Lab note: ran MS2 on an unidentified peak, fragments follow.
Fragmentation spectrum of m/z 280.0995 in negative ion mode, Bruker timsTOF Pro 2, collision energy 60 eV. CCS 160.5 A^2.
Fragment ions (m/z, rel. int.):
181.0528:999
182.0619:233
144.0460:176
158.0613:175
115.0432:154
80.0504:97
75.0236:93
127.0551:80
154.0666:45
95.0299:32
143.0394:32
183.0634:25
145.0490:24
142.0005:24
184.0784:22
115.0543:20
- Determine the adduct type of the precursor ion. [M-H]-
- What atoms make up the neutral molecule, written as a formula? C14H16FNO4
- Annotation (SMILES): COCC1(C(=O)O)CCCN1C(=O)c1ccccc1F
